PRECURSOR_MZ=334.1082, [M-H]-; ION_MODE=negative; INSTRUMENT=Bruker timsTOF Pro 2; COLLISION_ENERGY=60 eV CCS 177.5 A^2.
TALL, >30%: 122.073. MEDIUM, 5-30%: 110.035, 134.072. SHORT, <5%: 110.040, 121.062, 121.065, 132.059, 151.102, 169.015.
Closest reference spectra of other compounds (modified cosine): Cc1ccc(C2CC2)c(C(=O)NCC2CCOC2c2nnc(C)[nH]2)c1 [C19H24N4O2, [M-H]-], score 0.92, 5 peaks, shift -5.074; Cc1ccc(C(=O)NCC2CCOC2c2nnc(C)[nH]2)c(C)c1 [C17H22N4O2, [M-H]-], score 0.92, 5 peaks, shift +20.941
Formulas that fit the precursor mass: C15H18ClN5O2 (+1.7 ppm), C14H18N5O3P (+2.2 ppm), C12H24ClF2NO3S (+6.3 ppm), C11H22N5O3PS (-7.8 ppm), C9H23Cl2N5O4 (+8.3 ppm); 68 CHNOPSFCl formulas within 10 ppm
Which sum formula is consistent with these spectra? C15H18ClN5O2
Identify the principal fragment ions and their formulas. 134.072 C7H8N3-; 122.073 C6H8N3-; 110.035 C4H4N3O-
Structure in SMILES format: Cc1nnc(C2OCCC2CNC(=O)c2cncc(Cl)c2C)[nH]1
